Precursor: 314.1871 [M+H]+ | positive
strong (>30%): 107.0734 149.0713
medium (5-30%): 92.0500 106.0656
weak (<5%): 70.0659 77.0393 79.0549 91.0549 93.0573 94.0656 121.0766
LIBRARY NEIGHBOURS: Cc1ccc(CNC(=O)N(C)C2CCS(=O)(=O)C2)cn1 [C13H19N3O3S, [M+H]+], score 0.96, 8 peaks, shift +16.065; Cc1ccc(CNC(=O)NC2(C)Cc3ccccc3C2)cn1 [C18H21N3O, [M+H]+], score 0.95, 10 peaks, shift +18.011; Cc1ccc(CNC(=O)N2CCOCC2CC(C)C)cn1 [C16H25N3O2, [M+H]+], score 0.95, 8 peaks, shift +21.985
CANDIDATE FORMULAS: C13H26F3N3S (-0.4 ppm), C18H23N3O2 (+2.5 ppm), C10H27N5O4S (+4.6 ppm); 25 CHNOPSFCl formulas within 10 ppm
FORMULA: C18H23N3O2
RDBE: 9
SMILES: CCc1ccc(C2CCCN2C(=O)NCc2ccc(C)nc2)o1
INSTRUMENT: Bruker timsTOF Pro 2
COLLISION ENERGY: 60 eV
CCS: 180.7
